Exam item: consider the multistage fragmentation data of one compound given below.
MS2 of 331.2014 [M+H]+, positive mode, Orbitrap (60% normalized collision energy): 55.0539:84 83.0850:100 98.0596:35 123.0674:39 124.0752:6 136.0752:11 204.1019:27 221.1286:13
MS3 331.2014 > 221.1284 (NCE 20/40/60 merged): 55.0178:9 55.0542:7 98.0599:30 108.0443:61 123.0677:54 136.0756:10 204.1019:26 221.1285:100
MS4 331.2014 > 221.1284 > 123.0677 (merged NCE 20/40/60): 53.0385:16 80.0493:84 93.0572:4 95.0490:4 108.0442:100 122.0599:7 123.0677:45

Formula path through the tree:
C19H27N2O3+ -(C7H10O)-> C12H17N2O2+ -(C5H8NO)-> C7H9NO+
Formula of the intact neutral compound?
C19H26N2O3
Putative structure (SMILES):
C1CCC(C(=O)NCC2CC(=O)N(c3ccc(OC)cc3)C2)CC1
